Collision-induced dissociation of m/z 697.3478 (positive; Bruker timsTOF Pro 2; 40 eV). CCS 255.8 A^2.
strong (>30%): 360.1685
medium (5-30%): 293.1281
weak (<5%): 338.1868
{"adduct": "[2M+Na]+", "formula": "C20H23N3O2", "smiles": "Cc1ccc(C(=O)N(C)C)cc1NC1CCN(c2ccccc2)C1=O"}
